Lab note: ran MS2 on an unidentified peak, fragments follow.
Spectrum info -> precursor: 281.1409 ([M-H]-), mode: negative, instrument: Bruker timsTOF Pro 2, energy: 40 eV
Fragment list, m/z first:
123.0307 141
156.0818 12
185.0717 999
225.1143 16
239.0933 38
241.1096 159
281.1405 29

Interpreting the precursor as [M-H]- gives M = 281.1409 + 1.0073, i.e. 282.1482 Da.
Of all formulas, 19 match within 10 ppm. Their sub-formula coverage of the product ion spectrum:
C16H18N4O +0.4 ppm, 100%
C8H20ClFN8 -0.6 ppm, 88%
C9H23N4O4P +8.8 ppm, 74%
Looks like C16H18N4O is the answer: fragments fit, +0.4 ppm, RDBE 10.
Major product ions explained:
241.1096 C13H13N4O-, loss of C3H4
239.0933 C13H11N4O-, loss of C3H6
123.0307 C4H3N4O-, loss of C12H14
Annotation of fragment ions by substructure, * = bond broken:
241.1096 *n1c(C)nnc1NC(=O)c1ccc2c(c1)CCC2
239.0933 *n1c(C)nnc1NC(=O)c1ccc2c(c1)CCC2
123.0307 *C(=O)Nc1nnc(C)n1*
Formula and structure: C16H18N4O; Cc1nnc(NC(=O)c2ccc3c(c2)CCC3)n1C1CC1
